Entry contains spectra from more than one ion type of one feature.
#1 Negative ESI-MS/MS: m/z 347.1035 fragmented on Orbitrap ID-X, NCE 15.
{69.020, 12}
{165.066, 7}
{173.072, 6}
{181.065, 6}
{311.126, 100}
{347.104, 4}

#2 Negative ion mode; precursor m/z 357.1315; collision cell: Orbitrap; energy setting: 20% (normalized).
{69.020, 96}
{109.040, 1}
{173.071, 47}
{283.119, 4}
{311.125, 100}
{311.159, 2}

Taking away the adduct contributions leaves 312.1341 from 347.1035 as [M+Cl]-, 312.1333 from 357.1315 as [M+HCOO]-.
Candidate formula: C15H16N6O2
Main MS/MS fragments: from the [M+Cl]- precursor, 311.126 C15H15N6O2-; 173.072 C10H9N2O-; 69.020 CHN4-
Canonical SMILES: Cc1cc(=O)[nH]c2cc(NC(=O)CCCn3cnnn3)ccc12
